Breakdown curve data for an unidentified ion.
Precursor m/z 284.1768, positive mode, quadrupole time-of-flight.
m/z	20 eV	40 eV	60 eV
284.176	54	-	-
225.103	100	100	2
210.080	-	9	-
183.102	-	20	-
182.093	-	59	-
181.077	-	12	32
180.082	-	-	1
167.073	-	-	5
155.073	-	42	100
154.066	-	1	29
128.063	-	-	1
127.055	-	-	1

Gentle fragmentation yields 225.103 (C14H13N2O+) as the main ion, while stronger fragmentation makes 155.073 (C11H9N+) the main ion.
{"adduct": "[M+H]+", "fragments": "225.103 C14H13N2O+, 181.077 C12H9N2+, 155.073 C11H9N+, 154.066 C11H8N+", "formula": "C17H21N3O", "smiles": "CCN(C)C(=O)NC(C)c1ccc(-c2ccncc2)cc1"}
